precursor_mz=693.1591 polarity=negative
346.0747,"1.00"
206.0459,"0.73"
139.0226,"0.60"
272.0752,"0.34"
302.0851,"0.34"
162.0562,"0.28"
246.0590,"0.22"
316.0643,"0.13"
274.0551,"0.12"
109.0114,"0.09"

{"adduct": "[2M-H]-", "neutral_mass": "347.0827", "formula": "C17H17NO5S", "fragments": "346.0747 C17H16NO5S-, 316.0643 C16H14NO4S-, 302.0851 C16H16NO3S-, 272.0752 C15H14NO2S-, 246.0590 C13H12NO2S-, 206.0459 C10H8NO4-, 162.0562 C9H8NO2-, 139.0226 C7H7OS-", "smiles": "O=C(O)c1cc(COC)cc(NC(=O)c2cc3c(s2)CCOC3)c1", "instrument": "Bruker timsTOF Pro 2", "collision_energy": "60 eV", "ccs": "256.5"}
